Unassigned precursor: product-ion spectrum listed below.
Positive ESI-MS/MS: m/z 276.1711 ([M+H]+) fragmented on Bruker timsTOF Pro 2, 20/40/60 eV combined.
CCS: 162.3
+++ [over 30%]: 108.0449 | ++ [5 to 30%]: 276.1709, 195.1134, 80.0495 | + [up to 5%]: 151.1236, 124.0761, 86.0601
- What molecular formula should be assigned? C15H21N3O2
- Tentative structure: Cn1cccc1C(=O)N1CCC(N2CCCC2=O)CC1
